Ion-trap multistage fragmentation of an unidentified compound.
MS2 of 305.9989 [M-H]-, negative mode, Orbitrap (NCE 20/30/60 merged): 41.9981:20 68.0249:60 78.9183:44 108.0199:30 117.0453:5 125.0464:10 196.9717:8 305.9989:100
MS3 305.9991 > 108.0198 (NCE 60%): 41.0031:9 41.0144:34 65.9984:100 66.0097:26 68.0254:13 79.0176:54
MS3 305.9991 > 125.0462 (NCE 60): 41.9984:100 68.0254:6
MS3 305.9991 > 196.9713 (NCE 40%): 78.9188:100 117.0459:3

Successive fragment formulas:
C11H9BrN5O- -(C7H7BrN2)-> C4H2N3O-
C11H9BrN5O- -(C7H4BrN)-> C4H5N4O-
C11H9BrN5O- -(C4H3N3O)-> C7H6BrN2-
{"formula": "C11H10BrN5O", "smiles": "O=C(Cn1cncn1)NN=Cc1cccc(Br)c1"}
